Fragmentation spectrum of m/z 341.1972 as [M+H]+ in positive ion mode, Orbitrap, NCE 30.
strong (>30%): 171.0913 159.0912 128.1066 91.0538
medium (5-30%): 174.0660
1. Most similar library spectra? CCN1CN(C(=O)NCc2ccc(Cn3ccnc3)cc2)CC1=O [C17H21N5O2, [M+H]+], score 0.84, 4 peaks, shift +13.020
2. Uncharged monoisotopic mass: 340.1899
3. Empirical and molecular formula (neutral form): C19H24N4O2
4. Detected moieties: urea; benzene ring; pyrazole
5. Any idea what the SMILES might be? O=C(NCc1cnn(Cc2ccccc2)c1)N1CCOCC2(CC2)C1
